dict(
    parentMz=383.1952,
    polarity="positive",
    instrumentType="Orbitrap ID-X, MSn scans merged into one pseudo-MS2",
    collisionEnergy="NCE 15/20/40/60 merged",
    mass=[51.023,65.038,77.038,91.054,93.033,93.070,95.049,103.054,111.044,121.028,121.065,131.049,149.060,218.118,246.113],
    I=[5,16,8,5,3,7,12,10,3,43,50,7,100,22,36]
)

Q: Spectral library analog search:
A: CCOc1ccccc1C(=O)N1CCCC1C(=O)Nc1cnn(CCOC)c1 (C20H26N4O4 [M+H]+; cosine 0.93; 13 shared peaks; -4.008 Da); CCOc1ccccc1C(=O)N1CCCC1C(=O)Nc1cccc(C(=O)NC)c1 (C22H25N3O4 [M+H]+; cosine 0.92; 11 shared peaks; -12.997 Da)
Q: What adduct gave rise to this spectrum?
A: [M+H]+
Q: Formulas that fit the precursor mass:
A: C17H35ClN2OS2 (0.0 ppm), C15H31N2O7P (+2.7 ppm), C14H27F5N2O4 (-3.1 ppm), C22H26N2O4 (-3.5 ppm), C18H30N4OS2 (+4.8 ppm); 37 CHNOPSFCl formulas within 5 ppm
Q: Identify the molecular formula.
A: C22H26N2O4
Q: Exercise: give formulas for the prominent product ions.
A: 246.113 C14H16NO3+, 218.118 C13H16NO2+, 149.060 C9H9O2+, 121.065 C8H9O+, 121.028 C7H5O2+, 103.054 C8H7+, 95.049 C6H7O+, 65.038 C5H5+
Q: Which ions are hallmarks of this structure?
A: 77.038 = phenyl
Q: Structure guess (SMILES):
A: CCOc1ccccc1C(=O)N1CCCC1C(=O)NCCc1ccc(O)cc1
